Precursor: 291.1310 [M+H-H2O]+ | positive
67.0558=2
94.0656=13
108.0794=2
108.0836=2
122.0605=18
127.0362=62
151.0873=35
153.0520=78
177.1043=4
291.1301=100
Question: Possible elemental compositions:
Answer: C11H16N8O3 (-0.8 ppm), C11H21F5N2S (-0.9 ppm), C13H19F3N2O3 (-1.6 ppm), C16H18F2N2O2 (+2.1 ppm), C19H17FN2O (+5.8 ppm); 32 CHNOPSFCl formulas within 10 ppm
Question: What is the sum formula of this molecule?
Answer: C16H18F2N2O2
Question: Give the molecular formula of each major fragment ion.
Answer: 153.0520 C9H7F2+; 151.0873 C8H11N2O+; 127.0362 C7H5F2+; 122.0605 C7H8NO+; 94.0656 C6H8N+
Question: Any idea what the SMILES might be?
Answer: N#CC1(C(=O)NCC(O)Cc2ccc(F)cc2F)CCCC1
Question: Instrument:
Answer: Bruker timsTOF Pro 2
Question: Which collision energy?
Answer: 20 eV
Question: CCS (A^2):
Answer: 165.4
